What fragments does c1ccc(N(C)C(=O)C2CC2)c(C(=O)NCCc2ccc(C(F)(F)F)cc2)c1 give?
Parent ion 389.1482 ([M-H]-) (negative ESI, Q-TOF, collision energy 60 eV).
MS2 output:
- MID-SIZE PEAKS [5 to 30%]: 84.045 [C4H6NO-], 157.052 [C10H7NO-], 158.063, 197.071 [C12H9N2O-]
- BIG PEAKS [over 30%]: 85.030, 106.066 [C7H8N-], 131.062 [C8H7N2-], 159.042 [C8H6F3-]
Collision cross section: 192.0
